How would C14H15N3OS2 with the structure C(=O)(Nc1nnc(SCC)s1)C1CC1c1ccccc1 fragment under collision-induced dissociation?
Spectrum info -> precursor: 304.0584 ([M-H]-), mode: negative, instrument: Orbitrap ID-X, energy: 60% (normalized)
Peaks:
{41.0140 = 16 | 41.9981 = 3 | 57.9751 = 7 | 68.0010 = 6 | 117.0703 = 73 | 143.0492 = 11 | 143.0616 = 3 | 185.0710 = 100}
